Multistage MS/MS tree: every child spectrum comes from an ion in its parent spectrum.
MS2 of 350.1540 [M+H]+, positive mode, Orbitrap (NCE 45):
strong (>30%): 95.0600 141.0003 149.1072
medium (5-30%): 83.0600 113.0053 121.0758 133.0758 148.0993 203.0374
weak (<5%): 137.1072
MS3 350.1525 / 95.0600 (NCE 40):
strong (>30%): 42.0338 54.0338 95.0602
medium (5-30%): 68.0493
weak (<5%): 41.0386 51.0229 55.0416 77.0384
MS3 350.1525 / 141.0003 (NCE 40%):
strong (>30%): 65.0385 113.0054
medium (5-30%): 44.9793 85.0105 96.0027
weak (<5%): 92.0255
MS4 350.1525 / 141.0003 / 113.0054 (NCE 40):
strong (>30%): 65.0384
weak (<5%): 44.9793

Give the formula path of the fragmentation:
C17H24N3O3S+, minus C12H17NO3S gives C5H7N2+
C17H24N3O3S+, minus C11H19N3O gives C6H5O2S+, minus CO gives C5H5OS+
Formula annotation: C17H23N3O3S
Any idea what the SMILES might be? CCOc1ccccc1S(=O)(=O)N1CCCC(c2cnn(C)c2)C1
